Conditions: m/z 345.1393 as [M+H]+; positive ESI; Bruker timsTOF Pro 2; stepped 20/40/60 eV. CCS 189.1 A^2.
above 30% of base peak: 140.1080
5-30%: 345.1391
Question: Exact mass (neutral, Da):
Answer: 344.1307
Question: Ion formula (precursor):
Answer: C17H21N4O2S+
Question: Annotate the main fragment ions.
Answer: 140.1080 C8H14NO+
Question: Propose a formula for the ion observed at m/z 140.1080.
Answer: C8H14NO+
Question: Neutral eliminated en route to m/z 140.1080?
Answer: C9H7N3OS
Question: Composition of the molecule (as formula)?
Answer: C17H20N4O2S
Question: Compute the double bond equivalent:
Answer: 10
Question: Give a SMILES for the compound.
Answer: O=C(Nc1ccccc1)c1nnc(CN2CCOCC23CCC3)s1
